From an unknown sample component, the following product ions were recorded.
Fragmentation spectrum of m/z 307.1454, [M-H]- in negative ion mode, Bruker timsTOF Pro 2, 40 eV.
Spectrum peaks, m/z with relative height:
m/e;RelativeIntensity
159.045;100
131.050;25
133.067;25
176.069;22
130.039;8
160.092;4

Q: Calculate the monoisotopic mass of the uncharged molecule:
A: 308.1525
Q: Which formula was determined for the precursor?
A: C19H19N2O2-
Q: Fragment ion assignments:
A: 159.045 C10H7O2-; 133.067 C9H9O-; 131.050 C9H7O-
Q: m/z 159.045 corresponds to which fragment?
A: C10H7O2-
Q: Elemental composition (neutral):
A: C19H20N2O2
Q: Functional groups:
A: amide, phenol, benzene ring, pyridine
Q: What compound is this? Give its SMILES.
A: O=C(NC1CCc2ncccc2C1)C1CCc2cccc(O)c21
